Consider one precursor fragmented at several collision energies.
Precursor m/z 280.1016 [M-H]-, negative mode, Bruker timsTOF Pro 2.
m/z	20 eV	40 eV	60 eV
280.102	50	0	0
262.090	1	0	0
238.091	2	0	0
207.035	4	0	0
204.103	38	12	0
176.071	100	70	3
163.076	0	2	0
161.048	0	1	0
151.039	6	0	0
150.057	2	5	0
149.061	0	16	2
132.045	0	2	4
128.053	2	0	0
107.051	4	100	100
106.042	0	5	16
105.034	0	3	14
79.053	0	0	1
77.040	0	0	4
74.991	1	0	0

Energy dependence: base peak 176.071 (C10H10NO2-) at low CE -> 107.051 (C7H7O-) at high CE.
Provide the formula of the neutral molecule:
C14H19NO3S
Elucidated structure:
c1(C(=O)N2CCS(=O)CCC2C)cc(C)ccc1O
Give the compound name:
4-(2-hydroxy-5-methylbenzoyl)-5-methyl-1lambda4,4-thiazepan-1-one
